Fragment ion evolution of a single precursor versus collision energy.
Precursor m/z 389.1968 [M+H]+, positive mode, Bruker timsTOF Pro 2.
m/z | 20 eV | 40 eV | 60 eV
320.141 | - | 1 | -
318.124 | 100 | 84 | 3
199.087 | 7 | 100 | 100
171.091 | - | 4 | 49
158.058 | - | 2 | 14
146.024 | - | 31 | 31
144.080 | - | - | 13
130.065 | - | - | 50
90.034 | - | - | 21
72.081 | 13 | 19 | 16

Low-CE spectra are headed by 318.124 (C19H16N3O2+); high-CE spectra are headed by 199.087 (C12H11N2O+).
{"fragments": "318.124 C19H16N3O2+; 199.087 C12H11N2O+; 171.091 C11H11N2+; 158.058 C10H8NO+; 146.024 C8H4NO2+; 144.080 C10H10N+; 130.065 C9H8N+; 90.034 C6H4N+", "formula": "C23H24N4O2", "smiles": "Cc1cc(C)n(-c2ccc(C(=O)Nc3ccccc3C(=O)N3CCCC3)cc2)n1"}
